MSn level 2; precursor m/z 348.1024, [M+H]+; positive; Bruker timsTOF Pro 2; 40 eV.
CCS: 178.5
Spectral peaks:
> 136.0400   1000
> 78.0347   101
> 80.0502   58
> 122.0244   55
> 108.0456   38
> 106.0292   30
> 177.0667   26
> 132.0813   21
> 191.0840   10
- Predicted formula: C16H17N3O4S
- Structural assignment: COc1ncccc1C(=O)N1CC(S(=O)(=O)Nc2ccccc2)C1
